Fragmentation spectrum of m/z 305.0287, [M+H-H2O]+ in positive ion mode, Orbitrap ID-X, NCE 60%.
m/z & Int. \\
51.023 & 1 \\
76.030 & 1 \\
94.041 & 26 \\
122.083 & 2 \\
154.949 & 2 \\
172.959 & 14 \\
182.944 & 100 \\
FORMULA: C14H15BrN2O2
SMILES: Cn1cccc1C(O)CNC(=O)c1ccccc1Br
